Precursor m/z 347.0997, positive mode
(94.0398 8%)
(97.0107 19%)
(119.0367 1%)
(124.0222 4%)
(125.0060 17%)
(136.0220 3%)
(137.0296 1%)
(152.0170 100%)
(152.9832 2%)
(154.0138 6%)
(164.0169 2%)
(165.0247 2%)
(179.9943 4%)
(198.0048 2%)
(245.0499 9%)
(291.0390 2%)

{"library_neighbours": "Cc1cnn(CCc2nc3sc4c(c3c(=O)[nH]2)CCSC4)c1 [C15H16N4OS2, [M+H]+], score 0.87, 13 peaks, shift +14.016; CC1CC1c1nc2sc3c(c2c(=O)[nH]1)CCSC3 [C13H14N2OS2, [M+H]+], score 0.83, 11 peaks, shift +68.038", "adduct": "[M+H]+", "candidate_formulas": "C16H18N4OS2 (+0.6 ppm), C12H19Cl2F3N4 (-4.2 ppm), C11H18F4N4S2 (+4.4 ppm), C15H17ClF2N2O3 (+8.2 ppm); 98 CHNOPSFCl formulas within 10 ppm", "formula": "C16H18N4OS2", "precursor_ion": "C16H19N4OS2+", "smiles": "CC(C)(C)n1cc(-c2nc3sc4c(c3c(=O)[nH]2)CCSC4)cn1", "name": "5-(1-tert-butyl-1H-pyrazol-4-yl)-8,11-dithia-4,6-diazatricyclo[7.4.0.0,2,7]trideca-1(9),2(7),5-trien-3-one", "instrument": "Bruker timsTOF Pro 2", "collision_energy": "60 eV", "ccs": "188.2"}
